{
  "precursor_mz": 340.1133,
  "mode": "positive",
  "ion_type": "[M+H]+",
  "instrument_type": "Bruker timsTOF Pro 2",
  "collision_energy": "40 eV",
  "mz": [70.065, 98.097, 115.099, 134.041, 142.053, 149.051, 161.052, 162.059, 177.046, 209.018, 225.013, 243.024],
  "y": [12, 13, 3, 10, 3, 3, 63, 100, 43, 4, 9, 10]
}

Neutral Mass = 339.1053
Formula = C15H18FN3O3S
Fragments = 225.013 C9H6FN2O2S+, 209.018 C9H6FN2OS+, 162.059 C6H12NO2S+, 161.052 C9H6FN2+, 98.097 C6H12N+, 70.065 C4H8N+
Smiles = CC1CN(S(=O)(=O)c2ccc(-n3cccn3)c(F)c2)CC(C)O1
